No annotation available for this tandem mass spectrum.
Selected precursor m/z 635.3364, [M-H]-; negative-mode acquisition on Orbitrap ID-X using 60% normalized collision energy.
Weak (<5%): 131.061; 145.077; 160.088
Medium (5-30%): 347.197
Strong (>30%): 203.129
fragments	347.197 C20H23N6-, 160.088 C9H10N3-, 131.061 C8H7N2-
formula	C38H40N10
smiles	C(CN(Cc1nc2ccc(C)cc2[nH]1)Cc1nc2ccc(C)cc2[nH]1)N(Cc1nc2ccc(C)cc2[nH]1)Cc1nc2ccc(C)cc2[nH]1
